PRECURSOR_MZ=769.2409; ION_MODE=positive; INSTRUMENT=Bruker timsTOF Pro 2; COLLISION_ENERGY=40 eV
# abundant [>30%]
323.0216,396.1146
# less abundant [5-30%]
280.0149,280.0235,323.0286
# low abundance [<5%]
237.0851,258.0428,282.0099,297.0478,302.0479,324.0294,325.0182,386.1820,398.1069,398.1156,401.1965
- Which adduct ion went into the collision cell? [2M+Na]+
- What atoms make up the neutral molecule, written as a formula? C14H23N5O3S2
- Formula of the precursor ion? C28H46N10NaO6S4+
- Which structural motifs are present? amide; imide; urea; thioether; morpholine
- SMILES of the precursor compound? CC(Sc1nnc(N2CCOCC2)s1)C(=O)NC(=O)NC(C)(C)C
- Assigned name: 3-tert-butyl-1-(2-{[5-(morpholin-4-yl)-1,3,4-thiadiazol-2-yl]sulfanyl}propanoyl)urea
